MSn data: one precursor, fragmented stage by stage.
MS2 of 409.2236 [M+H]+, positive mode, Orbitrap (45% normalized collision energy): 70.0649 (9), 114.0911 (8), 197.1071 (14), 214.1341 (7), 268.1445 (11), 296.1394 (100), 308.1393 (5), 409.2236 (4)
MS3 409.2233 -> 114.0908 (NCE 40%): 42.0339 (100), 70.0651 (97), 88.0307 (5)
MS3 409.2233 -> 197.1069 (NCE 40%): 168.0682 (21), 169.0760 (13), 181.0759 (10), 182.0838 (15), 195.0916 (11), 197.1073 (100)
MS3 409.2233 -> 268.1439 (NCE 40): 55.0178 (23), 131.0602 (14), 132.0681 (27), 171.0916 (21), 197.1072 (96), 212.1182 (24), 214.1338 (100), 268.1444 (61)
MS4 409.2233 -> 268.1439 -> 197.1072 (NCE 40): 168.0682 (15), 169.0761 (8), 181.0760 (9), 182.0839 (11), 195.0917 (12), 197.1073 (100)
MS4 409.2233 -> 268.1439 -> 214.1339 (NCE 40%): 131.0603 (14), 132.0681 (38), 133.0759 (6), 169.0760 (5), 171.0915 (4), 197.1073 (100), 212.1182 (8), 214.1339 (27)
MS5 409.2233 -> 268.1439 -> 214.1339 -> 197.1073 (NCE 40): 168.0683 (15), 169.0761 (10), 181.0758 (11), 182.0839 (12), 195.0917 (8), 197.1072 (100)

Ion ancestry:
C23H29N4O3+ -(C17H17N3O2)-> C6H12NO+
C23H29N4O3+ -(C10H16N2O3)-> C13H13N2+
C23H29N4O3+ -(C7H11NO2)-> C16H18N3O+ -(C3H5NO)-> C13H13N2+
C23H29N4O3+ -(C7H11NO2)-> C16H18N3O+ -(C3H2O)-> C13H16N3+ -(H3N)-> C13H13N2+
formula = C23H28N4O3
smiles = O=C(C1CC(=O)N(C2CCOCC2)C1)N1CCC(c2ccc3cccnc3n2)CC1
